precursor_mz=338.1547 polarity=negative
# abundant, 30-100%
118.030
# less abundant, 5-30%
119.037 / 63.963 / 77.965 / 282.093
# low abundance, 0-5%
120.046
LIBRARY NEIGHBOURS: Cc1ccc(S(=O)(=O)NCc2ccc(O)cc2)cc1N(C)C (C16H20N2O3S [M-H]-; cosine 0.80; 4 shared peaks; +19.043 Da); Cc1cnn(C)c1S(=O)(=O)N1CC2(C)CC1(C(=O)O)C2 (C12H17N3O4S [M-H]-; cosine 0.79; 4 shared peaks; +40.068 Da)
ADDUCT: [M-H]-
CANDIDATE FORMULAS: C16H25N3O3S (+0.9 ppm), C15H27ClFNO4 (+2.1 ppm), C16H22FN3O4 (+7.5 ppm); 40 CHNOPSFCl formulas within 10 ppm
FORMULA: C16H25N3O3S
FRAGMENTS: 282.093 C12H16N3O3S-; 77.965 NO2S-; 63.963 O2S-
SMILES: COc1ccc(C(NS(=O)(=O)N2CCN(C)CC2)C2CC2)cc1
INSTRUMENT: Bruker timsTOF Pro 2
COLLISION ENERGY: 60 eV
CCS: 180.7
